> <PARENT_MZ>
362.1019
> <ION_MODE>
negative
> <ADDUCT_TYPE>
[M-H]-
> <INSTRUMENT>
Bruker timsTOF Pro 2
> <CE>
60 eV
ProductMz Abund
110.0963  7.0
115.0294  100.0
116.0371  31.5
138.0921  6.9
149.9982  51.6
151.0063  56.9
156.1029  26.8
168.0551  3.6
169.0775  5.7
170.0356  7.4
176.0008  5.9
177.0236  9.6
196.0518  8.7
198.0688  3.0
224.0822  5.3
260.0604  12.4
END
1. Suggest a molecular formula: C16H18ClN5O3
2. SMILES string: c1(Cl)cc(-n2cnnn2)ccc1C(=O)N1CCCCC1CCC(=O)O
